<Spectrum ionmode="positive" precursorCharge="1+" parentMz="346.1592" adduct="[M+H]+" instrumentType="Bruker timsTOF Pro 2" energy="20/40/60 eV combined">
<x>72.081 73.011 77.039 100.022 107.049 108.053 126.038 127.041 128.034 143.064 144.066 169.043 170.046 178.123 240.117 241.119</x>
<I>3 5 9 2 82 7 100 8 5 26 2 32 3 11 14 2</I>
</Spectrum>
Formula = C18H23N3O2S
Fragments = 169.043 C7H9N2OS+; 126.038 C6H8NS+; 107.049 C7H7O+
Diagnostic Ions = 107.049 = hydroxybenzyl; 77.039 = phenyl
Smiles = Cc1csc(C(C)NC(=O)N(Cc2ccc(O)cc2)CC2CC2)n1
Name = 1-(cyclopropylmethyl)-1-[(4-hydroxyphenyl)methyl]-3-[1-(4-methyl-1,3-thiazol-2-yl)ethyl]urea
